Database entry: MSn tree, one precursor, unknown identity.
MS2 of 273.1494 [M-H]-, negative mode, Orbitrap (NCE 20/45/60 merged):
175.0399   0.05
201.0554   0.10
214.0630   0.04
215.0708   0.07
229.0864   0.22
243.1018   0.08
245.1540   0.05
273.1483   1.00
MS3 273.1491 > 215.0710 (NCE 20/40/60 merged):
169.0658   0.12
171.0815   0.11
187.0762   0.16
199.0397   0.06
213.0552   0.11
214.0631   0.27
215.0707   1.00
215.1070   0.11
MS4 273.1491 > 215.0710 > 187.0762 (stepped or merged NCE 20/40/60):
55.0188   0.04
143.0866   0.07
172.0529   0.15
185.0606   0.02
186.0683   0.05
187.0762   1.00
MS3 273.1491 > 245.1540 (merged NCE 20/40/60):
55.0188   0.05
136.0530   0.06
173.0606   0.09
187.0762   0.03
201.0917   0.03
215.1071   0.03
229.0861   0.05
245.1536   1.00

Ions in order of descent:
C17H21O3- -(C4H10)-> C13H11O3- -(CO)-> C12H11O2-
C17H21O3- -(CO)-> C16H21O2-
Q: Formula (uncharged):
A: C17H22O3
Q: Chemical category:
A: Organooxygen compounds / Carbonyl compounds
Q: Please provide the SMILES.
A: CCC(C)C=C(C)C=Cc1cc(O)c(C)c(O)c1C=O
Q: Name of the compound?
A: 6-[(1E,3E,5S)-3,5-dimethylhepta-1,3-dienyl]-2,4-dihydroxy-3-methylbenzaldehyde
